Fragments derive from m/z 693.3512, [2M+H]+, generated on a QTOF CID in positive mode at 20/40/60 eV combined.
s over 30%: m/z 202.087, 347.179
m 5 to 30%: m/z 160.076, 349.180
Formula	C19H26N2O2S
Smiles	CSC1CCCC1N(C)C(=O)c1ccc2c(c1)CCCN2C(C)=O
Name	1-acetyl-N-methyl-N-[2-(methylsulfanyl)cyclopentyl]-1,2,3,4-tetrahydroquinoline-6-carboxamide
